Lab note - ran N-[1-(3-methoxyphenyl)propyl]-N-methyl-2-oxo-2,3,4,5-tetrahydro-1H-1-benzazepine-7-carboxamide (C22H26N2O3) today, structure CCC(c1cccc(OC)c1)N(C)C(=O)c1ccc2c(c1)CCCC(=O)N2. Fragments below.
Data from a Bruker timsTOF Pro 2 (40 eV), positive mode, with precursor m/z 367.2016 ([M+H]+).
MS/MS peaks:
219.1130 18 (C12H15N2O2+)
201.1038 3 (C12H13N2O+)
188.0713 24 (C11H10NO2+)
162.0915 10 (C10H12NO+)
149.0965 18 (C10H13O+)
144.0814 10 (C10H10N+)
121.0654 100 (C8H9O+)
91.0547 7 (C7H7+)
